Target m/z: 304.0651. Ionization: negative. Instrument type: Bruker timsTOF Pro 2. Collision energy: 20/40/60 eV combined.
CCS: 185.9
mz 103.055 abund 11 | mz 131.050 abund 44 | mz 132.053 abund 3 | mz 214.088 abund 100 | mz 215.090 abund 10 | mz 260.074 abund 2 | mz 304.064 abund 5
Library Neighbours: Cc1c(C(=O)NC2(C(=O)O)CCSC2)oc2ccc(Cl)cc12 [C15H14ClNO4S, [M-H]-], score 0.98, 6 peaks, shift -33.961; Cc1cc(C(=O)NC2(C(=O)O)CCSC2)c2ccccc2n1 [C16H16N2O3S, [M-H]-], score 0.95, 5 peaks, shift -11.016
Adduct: [M-H]-
Candidate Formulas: C15H15NO4S (+0.6 ppm), C14H13FN3O2P (-1.9 ppm), C8H10ClF2N9 (+2.6 ppm), C11H8F5N5 (+7.8 ppm), C8H20NO7PS (+8.4 ppm); 53 CHNOPSFCl formulas within 10 ppm
Formula: C15H15NO4S
Smiles: Cc1c(C(=O)NC2(C(=O)O)CCSC2)oc2ccccc12
